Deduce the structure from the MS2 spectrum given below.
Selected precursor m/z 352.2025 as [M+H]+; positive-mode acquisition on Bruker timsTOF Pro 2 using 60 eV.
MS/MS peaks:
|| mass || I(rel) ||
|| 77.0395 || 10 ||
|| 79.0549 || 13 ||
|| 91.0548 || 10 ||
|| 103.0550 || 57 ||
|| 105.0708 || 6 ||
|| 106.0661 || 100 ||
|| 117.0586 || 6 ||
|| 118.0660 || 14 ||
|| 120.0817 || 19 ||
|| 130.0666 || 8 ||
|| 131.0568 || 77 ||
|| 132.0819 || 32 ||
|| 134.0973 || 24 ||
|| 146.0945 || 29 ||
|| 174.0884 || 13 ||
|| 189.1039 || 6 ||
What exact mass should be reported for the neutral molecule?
351.1947
Precursor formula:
C21H26N3O2+
Dominant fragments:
134.0973 C9H12N+; 132.0819 C9H10N+; 120.0817 C8H10N+; 106.0661 C7H8N+; 103.0550 C8H7+
Note: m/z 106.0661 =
C7H8N+
What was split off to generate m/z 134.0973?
C12H14N2O2
Are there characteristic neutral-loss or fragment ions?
91.0548 = benzyl/tropylium; 77.0395 = phenyl
Neutral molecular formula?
C21H25N3O2
Rings/DBs:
11
Which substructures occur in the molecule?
amide, aniline nitrogen, benzene ring
SMILES:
C1CN(C(=O)CC(NC(C)=O)c2ccccc2)Cc2ccccc2N1C
